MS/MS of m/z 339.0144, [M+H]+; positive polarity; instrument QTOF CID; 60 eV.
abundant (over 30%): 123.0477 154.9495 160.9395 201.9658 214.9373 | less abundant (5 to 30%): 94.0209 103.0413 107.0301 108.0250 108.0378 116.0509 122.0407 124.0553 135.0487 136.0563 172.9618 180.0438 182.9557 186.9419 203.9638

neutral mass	338.0066
precursor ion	C14H13BrFN2O2+
fragments	214.9373 C7H3BrFNO+, 201.9658 C7H6BrFN+, 154.9495 C6H4Br+, 123.0477 C7H6FN+, 103.0413 C7H5N+
formula	C14H12BrFN2O2
rdbe	9
groups	amide; benzene ring; aryl fluoride; aryl bromide
smiles	CN(C(=O)c1cc(C2CC2)no1)c1ccc(Br)cc1F
